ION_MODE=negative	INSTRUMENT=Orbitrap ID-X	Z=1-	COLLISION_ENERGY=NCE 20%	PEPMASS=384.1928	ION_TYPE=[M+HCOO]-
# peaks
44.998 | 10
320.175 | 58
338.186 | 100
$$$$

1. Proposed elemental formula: C20H25N3O2
2. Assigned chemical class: Benzenoids > Benzene and substituted derivatives > Anilides
3. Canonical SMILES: c1(NC(=O)CCCCCNC(=O)c2ccc(C)cc2)ccccc1N
